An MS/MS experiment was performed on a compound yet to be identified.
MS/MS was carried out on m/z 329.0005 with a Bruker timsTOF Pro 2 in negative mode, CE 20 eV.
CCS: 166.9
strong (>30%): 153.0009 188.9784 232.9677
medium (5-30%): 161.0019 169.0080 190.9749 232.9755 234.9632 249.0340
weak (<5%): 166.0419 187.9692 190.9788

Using [M-H]-, the arithmetic 329.0005 + 1.0073 gives 330.0078 Da for M.
116 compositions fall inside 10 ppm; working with C12H11ClN2O5S (+0.2 ppm; RDBE 8).
Can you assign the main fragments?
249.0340 C11H9N2O3S-, loss of CHClO2
232.9677 C8H6ClO4S-, loss of C4H4N2O
188.9784 C7H6ClO2S-, loss of C5H4N2O3
161.0019 C4H5N2O3S-, loss of C8H5ClO2
153.0009 C7H5O2S-, loss of C5H5ClN2O3
Matched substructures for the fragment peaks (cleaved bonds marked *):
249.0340 *c1cc(S(=O)(=O)Nc2cnoc2C)cc(*)c1C
232.9677 *S(=O)(=O)c1cc(Cl)c(C)c(C(=O)O)c1
188.9784 *c1cc(S(*)(=O)=O)cc(Cl)c1C
161.0019 *S(=O)(=O)Nc1cnoc1C
The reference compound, Cc1oncc1NS(=O)(=O)c1cc(Cl)c(C)c(C(=O)O)c1, has the formula C12H11ClN2O5S.
